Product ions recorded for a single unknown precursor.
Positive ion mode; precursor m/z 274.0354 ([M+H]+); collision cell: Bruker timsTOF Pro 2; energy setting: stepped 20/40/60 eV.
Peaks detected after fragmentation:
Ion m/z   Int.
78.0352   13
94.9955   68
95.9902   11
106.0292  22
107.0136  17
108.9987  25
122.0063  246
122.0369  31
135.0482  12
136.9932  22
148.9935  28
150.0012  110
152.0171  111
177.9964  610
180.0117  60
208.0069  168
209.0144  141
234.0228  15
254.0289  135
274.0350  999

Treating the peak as [M+H]+ leaves a neutral of 274.0354 - 1.0073 = 273.0281 Da.
How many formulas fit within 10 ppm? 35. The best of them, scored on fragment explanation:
C11H9F2NO3S +3.7 ppm, 100%
C7H8FN7S2 +5.3 ppm, 90%
C6H10ClF2N5OS +6.8 ppm, 85%
C8H7F4NO5 +7.6 ppm, 96%
C10H11NO6S -9.5 ppm, 92%
On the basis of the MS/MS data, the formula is C11H9F2NO3S (+3.7 ppm; 7 rings and double bonds).
Given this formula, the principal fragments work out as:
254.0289 C11H9FNO3S+, loss of hydrogen fluoride (FH)
209.0144 C9H7NO3S+, loss of C2H3F2
208.0069 C9H6NO3S+, loss of C2H4F2
180.0117 C8H6NO2S+, loss of C3H4F2O
150.0012 C7H4NOS+, loss of C4H6F2O2
122.0063 C6H4NS+, loss of C5H6F2O3
Fragment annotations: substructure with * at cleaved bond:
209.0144 *Sc1nc2ccc(C(=O)OC)cc2o1
208.0069 *Sc1nc2ccc(C(=O)OC)cc2o1
180.0117 *Sc1nc2ccc(C(*)=O)cc2o1
150.0012 *Sc1nc2ccc(*)cc2o1
The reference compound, COC(=O)c1ccc2nc(SCC(F)F)oc2c1, has the formula C11H9F2NO3S.
